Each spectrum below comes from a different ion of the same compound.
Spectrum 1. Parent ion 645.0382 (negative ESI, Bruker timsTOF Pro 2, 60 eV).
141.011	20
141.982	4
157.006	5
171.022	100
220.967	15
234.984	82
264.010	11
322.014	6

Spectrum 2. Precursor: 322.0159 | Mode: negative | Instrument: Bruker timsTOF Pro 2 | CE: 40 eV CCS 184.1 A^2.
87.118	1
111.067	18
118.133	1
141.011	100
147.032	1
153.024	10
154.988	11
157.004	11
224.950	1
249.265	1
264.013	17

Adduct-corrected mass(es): 323.0227 from 645.0382 as [2M-H]-; 323.0232 from 322.0159 as [M-H]-.
Write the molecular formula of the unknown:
C11H14ClNO6S
Which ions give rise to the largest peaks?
from the [2M-H]- precursor, 264.010 C9H11ClNO4S-, 171.022 C8H8ClO2-, 157.006 C7H6ClO2-, 141.011 C7H6ClO-
Which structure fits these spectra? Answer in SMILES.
COc1cc(OC)c(S(=O)(=O)N(C)CC(=O)O)cc1Cl
